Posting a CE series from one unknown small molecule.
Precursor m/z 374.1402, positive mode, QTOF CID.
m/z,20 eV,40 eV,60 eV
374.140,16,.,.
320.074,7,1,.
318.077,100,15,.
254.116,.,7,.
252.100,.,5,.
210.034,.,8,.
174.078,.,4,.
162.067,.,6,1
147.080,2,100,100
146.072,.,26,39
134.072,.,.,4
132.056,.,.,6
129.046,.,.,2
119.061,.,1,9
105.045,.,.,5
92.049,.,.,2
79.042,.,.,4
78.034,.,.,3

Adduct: [M+H]+
Fragments: 318.077 C12H12N7O2S+; 146.072 C8H8N3+
Formula: C16H19N7O2S
Smiles: Cc1nn(C)c2ncc(S(=O)(=O)Nc3nn(C(C)(C)C)cc3C#N)cc12
